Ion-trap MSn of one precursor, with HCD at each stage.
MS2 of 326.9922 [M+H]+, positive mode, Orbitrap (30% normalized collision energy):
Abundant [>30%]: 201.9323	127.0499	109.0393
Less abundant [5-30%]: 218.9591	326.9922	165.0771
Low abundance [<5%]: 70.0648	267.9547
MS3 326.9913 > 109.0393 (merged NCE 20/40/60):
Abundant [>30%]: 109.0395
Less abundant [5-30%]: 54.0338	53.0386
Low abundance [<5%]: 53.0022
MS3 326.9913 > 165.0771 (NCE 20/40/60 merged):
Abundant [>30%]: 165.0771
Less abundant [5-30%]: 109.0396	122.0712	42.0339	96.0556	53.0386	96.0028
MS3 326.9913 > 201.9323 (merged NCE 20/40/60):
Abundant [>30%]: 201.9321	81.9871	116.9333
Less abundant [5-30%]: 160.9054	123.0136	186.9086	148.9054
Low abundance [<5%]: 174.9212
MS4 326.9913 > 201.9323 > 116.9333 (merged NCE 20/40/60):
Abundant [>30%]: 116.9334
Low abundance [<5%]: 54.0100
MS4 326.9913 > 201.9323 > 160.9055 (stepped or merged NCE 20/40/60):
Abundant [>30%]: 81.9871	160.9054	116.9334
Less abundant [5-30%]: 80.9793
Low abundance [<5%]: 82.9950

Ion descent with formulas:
C11H12BrN4OS+ -(C6H7BrN2S)-> C5H5N2O+
C11H12BrN4OS+ -(C4H3BrS)-> C7H9N4O+
C11H12BrN4OS+ -(C5H7N3O)-> C6H5BrNS+ -(C2H3N)-> C4H2BrS+
- Formula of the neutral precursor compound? C11H11BrN4OS
- SMILES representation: [nH]1nc(C(=O)NN=C(C)c2ccc(Br)s2)cc1C
